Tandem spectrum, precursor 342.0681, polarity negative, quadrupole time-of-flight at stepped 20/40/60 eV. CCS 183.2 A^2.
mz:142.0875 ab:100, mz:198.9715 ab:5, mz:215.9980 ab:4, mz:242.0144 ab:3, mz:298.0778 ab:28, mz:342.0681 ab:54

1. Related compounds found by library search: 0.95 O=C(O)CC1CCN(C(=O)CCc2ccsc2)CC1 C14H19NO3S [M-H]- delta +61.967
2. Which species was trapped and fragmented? [M-H]-
3. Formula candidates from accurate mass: C16H19Cl2NO3 (+3.4 ppm), C12H23ClNO4PS (-5.9 ppm), C11H17Cl2F2N5O (-7.1 ppm), C12H19F2NO4S2 (+8.8 ppm); 92 CHNOPSFCl formulas within 10 ppm
4. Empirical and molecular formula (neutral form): C16H19Cl2NO3
5. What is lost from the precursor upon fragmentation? CO2 (carbon dioxide) to 298.0778
6. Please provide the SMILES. c1(Cl)ccc(CCC(=O)N2CC(C(=O)O)CCC2C)cc1Cl
